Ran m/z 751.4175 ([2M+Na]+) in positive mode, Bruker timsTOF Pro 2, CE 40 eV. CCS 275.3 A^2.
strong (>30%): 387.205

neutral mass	364.2151
formula	C23H28N2O2
precursor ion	C46H56N4NaO4+
fragments	387.205 C23H28N2NaO2+
